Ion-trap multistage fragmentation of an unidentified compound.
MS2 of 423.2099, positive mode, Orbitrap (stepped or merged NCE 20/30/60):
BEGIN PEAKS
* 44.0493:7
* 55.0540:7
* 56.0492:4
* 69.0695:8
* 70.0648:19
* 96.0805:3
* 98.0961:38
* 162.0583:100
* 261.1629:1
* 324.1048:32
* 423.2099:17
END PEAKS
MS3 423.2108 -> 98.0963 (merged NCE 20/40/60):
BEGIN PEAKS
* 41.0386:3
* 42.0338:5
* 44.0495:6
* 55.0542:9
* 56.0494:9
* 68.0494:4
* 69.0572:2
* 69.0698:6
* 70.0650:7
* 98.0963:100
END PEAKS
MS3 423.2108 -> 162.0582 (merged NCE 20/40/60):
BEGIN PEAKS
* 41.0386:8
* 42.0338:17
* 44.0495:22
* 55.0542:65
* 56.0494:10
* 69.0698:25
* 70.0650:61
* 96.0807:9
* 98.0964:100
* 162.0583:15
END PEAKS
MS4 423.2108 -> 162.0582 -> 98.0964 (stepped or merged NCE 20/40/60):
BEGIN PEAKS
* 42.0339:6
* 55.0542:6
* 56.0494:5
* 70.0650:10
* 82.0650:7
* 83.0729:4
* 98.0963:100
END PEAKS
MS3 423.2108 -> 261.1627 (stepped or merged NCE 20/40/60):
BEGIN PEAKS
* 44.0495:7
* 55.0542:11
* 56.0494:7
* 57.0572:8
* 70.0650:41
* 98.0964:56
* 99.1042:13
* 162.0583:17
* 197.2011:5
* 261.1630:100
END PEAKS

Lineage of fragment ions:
C17H35N4O4S2+ -(C11H23N3O4S2)-> C6H12N+
C17H35N4O4S2+ -(C11H23N3O2S)-> C6H12NO2S+ -(O2S)-> C6H12N+
{"adduct": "[M+H]+", "formula": "C17H34N4O4S2", "smiles": "O=S(=O)(N1CCCCCC1)N1CCCN(S(=O)(=O)N2CCCCCC2)CC1"}
